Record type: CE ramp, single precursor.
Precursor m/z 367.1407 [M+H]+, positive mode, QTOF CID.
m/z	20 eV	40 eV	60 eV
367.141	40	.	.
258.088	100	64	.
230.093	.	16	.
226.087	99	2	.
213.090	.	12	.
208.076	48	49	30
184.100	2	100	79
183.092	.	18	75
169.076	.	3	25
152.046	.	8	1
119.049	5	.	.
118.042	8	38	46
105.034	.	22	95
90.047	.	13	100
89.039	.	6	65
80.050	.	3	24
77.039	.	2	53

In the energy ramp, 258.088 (C13H12N3O3+) starts as the base peak and 90.047 (C7H6+) ends as it.
Which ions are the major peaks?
258.088 C13H12N3O3+; 230.093 C12H12N3O2+; 226.087 C14H12NO2+; 208.076 C14H10NO+; 184.100 C12H12N2+; 183.092 C12H11N2+; 118.042 C6H4N3+; 105.034 C7H5O+
Give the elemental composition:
C19H18N4O4
Report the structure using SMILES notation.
Cc1nn(Cc2ccc(C(=O)Nc3ccccc3O)cc2)c(C)c1[N+](=O)[O-]
